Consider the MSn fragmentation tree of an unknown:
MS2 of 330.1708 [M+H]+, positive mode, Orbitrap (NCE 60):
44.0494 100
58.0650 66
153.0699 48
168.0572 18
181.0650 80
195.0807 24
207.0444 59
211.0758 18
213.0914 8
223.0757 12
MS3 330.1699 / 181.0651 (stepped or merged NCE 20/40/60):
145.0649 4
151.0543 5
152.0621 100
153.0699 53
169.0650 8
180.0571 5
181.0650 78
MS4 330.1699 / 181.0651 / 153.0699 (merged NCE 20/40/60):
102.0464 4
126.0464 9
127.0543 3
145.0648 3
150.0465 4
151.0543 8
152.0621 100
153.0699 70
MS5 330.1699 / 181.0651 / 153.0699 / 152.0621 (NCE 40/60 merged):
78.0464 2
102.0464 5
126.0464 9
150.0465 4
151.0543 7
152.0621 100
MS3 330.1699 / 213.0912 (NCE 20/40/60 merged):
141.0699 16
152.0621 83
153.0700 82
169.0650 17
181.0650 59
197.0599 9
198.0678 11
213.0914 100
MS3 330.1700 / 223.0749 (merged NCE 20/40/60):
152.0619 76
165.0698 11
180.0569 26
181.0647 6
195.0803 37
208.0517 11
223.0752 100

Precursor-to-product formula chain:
C19H24NO4+, minus C6H15NO3 gives C13H9O+, minus CO gives C12H9+, minus H gives C12H8+
C19H24NO4+, minus C5H11NO2 gives C14H13O2+
C19H24NO4+, minus C4H13NO2 gives C15H11O2+
1. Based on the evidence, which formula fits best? C19H23NO4
2. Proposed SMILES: c1cc(OC)c(O)c2c1CC1C3C=C(OC)C(=O)CC23CCN1C
3. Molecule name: Sinomenine
